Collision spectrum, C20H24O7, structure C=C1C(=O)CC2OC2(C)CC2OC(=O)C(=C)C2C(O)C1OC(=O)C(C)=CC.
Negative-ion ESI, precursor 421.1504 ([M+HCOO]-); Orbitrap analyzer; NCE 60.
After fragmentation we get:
strong (>30%): 44.9978 99.0448
medium (5-30%): 69.0342 83.0499 133.0656 163.0761 171.0812 195.0808
weak (<5%): 57.0342 121.0292 121.0656 145.0655 170.0733 173.0603 185.0966 198.0679
